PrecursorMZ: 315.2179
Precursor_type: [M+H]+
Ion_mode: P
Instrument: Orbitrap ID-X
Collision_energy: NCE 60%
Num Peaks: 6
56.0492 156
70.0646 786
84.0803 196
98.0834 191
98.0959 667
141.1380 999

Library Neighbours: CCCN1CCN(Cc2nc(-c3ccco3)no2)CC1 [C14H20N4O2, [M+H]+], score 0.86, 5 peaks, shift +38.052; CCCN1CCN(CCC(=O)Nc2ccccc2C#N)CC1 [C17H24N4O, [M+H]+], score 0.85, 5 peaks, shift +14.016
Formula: C18H26N4O
Fragments: 141.1380 C8H17N2+, 98.0959 C6H12N+, 98.0834 C5H10N2+, 84.0803 C5H10N+, 70.0646 C4H8N+, 56.0492 C3H6N+
Name: 1-{2-[3-(4-methylphenyl)-1,2,4-oxadiazol-5-yl]ethyl}-4-(propan-2-yl)piperazine
Smiles: Cc1ccc(-c2noc(CCN3CCN(C(C)C)CC3)n2)cc1
